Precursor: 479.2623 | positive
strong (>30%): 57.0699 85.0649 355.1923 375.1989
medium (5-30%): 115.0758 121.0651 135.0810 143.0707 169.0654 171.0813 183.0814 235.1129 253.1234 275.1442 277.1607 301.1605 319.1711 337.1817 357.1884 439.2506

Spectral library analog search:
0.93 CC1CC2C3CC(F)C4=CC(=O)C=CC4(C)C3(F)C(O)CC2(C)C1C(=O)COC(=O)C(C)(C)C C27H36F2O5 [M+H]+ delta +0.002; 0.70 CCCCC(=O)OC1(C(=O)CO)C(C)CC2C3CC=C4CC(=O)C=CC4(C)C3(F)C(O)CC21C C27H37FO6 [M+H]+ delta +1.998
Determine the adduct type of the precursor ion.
[M+H]+
Chemical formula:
C27H36F2O5
Notable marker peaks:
57.0699 = butyl cation
Into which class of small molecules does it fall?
Pregnane steroids
Can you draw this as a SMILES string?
CCCCC(=O)OCC(=O)C1C(C)CC2C3CC(F)C4=CC(=O)C=CC4(C)C3(F)C(O)CC21C
Library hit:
diflucortolone valerate
Instrument:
Orbitrap ID-X
Energy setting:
15% (normalized)
